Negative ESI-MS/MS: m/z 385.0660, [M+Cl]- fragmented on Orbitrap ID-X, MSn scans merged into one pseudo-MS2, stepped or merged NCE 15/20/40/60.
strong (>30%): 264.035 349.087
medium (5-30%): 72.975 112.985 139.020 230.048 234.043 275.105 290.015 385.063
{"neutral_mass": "350.0968", "candidate_formulas": "C16H19ClN4OS (-0.6 ppm), C11H22ClF2N2O4P (-2.2 ppm), C15H17F3O6 (-3.2 ppm); 55 CHNOPSFCl formulas within 5 ppm", "formula": "C16H19ClN4OS", "precursor_ion": "C16H19Cl2N4OS-", "class": "Aryl thioethers", "smiles": "c1cc(CNc2cc(SCC(=O)NCCC)ncn2)ccc1Cl"}
